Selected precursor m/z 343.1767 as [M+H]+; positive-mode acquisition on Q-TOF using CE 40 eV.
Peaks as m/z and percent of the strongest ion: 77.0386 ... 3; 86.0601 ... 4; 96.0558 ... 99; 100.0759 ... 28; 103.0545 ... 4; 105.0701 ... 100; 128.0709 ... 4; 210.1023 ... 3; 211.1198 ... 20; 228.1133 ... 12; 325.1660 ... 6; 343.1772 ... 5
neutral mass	342.1692
formula	C18H22N4O3
fragments	228.1133 C13H14N3O+, 211.1198 C9H15N4O2+, 105.0701 C8H9+, 100.0759 C5H10NO+, 96.0558 C4H6N3+
smiles	c1(NC(=O)Cc2ccccc2C)ccn(CC(=O)N2CCOCC2)n1
name	2-(2-methylphenyl)-N-{1-[2-(morpholin-4-yl)-2-oxoethyl]-1H-pyrazol-3-yl}acetamide
